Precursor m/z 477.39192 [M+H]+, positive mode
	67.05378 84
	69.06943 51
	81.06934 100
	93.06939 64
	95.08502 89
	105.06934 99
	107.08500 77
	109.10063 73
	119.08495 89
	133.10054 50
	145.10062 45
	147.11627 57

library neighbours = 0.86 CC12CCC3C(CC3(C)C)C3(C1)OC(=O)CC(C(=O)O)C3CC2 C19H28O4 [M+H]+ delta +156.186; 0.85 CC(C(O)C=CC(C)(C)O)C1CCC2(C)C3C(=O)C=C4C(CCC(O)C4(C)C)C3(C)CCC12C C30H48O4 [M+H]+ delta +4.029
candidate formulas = C23H49FN6O3 (-0.8 ppm), C28H51F3O2 (+1.1 ppm), C24H53N4O3P (-1.9 ppm), C30H52O4 (-4.0 ppm); 12 CHNOPSFCl formulas within 5 ppm
formula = C30H52O4
diagnostic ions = 69.06943 = prenyl cation
rdbe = 5
class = Lipids and lipid-like molecules > Prenol lipids > Triterpenoids
np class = Terpenoids > Triterpenoids > Dammarane and Protostane triterpenoids
smiles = CC(C)=CCCC(C)(O)C1CCC2(C)C1C(O)CC1C3(C)CCC(O)C(C)(C)C3C(O)CC12C
name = Protopanaxatriol
main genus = Panax
instrument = Orbitrap ID-X
collision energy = 75% (normalized)
